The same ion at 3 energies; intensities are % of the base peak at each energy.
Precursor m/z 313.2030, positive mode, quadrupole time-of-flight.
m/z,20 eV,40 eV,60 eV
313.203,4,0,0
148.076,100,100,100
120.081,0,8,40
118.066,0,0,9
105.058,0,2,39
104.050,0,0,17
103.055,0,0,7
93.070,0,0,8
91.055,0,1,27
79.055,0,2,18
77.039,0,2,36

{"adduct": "[M+H]+", "fragments": "148.076 C9H10NO+; 120.081 C8H10N+; 105.058 C7H7N+; 104.050 C7H6N+; 91.055 C7H7+; 79.055 C6H7+; 77.039 C6H5+", "formula": "C18H24N4O", "smiles": "CN(C)c1ccc(C(=O)N2CCC(Cc3ncc[nH]3)CC2)cc1"}
